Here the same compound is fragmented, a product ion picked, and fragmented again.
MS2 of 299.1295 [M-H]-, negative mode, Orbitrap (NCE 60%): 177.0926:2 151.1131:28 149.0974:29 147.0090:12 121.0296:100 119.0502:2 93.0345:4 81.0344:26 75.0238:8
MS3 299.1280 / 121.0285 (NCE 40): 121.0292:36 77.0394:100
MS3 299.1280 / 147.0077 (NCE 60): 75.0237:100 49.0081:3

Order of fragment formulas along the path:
C18H19O4-, minus C11H14O2 gives C7H5O2-
C18H19O4-, minus C10H16O gives C8H3O3-
1. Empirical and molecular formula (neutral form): C18H20O4
2. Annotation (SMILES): C1CC2C3CC(OC(=O)c4ccccc4C(=O)O)C(C3)C2C1
